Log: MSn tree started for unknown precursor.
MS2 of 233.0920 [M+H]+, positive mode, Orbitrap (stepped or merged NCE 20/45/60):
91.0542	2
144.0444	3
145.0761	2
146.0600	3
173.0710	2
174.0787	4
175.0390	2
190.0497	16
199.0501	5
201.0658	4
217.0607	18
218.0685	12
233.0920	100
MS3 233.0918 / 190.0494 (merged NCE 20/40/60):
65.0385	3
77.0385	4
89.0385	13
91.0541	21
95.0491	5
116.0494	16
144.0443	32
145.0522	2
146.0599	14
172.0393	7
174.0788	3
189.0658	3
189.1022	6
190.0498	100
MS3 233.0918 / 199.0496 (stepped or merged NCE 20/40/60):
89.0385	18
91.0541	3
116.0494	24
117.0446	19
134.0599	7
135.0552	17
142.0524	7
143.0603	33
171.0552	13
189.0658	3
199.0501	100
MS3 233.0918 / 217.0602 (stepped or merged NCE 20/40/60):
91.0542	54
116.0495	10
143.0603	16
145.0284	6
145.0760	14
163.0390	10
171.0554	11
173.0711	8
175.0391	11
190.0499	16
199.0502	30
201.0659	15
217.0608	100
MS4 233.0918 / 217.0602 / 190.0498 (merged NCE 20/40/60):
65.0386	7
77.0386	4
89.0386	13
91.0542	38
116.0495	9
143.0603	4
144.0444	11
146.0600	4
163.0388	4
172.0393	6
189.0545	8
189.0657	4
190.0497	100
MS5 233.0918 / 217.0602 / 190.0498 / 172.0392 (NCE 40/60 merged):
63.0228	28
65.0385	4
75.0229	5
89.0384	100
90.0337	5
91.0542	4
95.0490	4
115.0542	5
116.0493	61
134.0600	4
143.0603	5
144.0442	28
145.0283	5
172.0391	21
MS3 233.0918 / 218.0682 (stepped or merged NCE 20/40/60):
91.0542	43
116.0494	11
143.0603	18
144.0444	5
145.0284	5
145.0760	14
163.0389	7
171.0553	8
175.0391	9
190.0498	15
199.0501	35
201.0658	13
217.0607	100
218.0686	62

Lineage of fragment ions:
C12H13N2O3+, minus C2H5N gives C10H8NO3+
C12H13N2O3+, minus CH6O gives C11H7N2O2+
C12H13N2O3+, minus CH4 gives C11H9N2O3+, minus CHN gives C10H8NO3+, minus H2O gives C10H6NO2+
C12H13N2O3+, minus CH3 gives C11H10N2O3+
Formula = C12H12N2O3
Smiles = COc1ccc(C(=O)O)cc1-c1ccnn1C
